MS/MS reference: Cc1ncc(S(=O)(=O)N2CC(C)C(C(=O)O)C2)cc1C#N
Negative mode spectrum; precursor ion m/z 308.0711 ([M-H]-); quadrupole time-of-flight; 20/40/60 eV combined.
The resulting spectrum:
mz <- c(117.046, 181.008, 196.019, 264.082, 308.072)
intensity <- c(394, 235, 38, 1000, 52)
ann <- c("C7H5N2-", "C7H5N2O2S-", "C7H6N3O2S-", "C12H14N3O2S-", "C13H14N3O4S-")
CCS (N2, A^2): 164.4
